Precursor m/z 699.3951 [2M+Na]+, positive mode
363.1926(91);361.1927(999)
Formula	C18H30N2O2S
Instrument	Bruker timsTOF Pro 2
Collision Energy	20 eV
Ccs	259.5
